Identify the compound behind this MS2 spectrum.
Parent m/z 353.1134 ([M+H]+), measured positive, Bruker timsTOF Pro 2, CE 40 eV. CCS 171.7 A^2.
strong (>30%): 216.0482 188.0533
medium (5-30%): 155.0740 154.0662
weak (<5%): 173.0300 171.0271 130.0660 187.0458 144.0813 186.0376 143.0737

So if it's [M+H]+, the molecule itself is 353.1134 - 1.0073 = 352.1061 Da.
formula_candidates=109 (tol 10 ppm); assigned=C17H18F2N2O2S; error=+1.2 ppm; rdbe=9
MS2 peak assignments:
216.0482 C12H10NOS+, loss of C5H9F2NO
188.0533 C11H10NS+, loss of C6H9F2NO2
Structure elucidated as O=C(c1c(-n2cccc2)sc2c1CCC2)N1CCOCC(F)(F)C1; its formula is C17H18F2N2O2S.
